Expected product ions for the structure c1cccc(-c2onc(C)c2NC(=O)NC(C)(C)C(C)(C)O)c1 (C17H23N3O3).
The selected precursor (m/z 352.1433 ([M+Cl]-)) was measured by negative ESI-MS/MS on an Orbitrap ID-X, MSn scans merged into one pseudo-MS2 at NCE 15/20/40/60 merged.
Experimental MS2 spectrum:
**> 30 %** 352.143, 316.166 [C17H22N3O3-], 142.087 [C7H12NO2-], 131.038
**5–30 %** 41.998 [CNO-]
**≤ 5 %** 132.046, 275.140
